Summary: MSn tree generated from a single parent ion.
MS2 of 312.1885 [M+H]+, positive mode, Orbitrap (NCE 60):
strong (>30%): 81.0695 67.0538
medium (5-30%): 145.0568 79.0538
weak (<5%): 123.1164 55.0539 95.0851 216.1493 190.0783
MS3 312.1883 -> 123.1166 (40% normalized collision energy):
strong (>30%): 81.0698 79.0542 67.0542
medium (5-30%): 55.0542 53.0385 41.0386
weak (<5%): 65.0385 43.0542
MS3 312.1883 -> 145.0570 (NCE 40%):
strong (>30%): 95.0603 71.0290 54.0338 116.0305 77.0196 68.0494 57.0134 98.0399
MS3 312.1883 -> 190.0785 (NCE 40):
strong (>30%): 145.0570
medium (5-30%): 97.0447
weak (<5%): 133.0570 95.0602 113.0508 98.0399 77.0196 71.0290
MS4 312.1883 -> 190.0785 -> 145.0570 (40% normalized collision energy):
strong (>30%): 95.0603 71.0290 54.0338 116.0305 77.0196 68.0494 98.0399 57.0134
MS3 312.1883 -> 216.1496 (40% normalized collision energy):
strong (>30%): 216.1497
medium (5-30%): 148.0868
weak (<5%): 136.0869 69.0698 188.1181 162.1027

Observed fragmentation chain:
C16H24F2N3O+ -(C7H9F2N3O)-> C9H15+
C16H24F2N3O+ -(C10H17NO)-> C6H7F2N2+
C16H24F2N3O+ -(C9H14)-> C7H10F2N3O+ -(CH3NO)-> C6H7F2N2+
C16H24F2N3O+ -(C3H6F2O)-> C13H18N3+
FORMULA: C16H23F2N3O
SMILES: Cc1cc(C(F)F)nn1CC(=O)NC(C)C1CC2CCC1C2
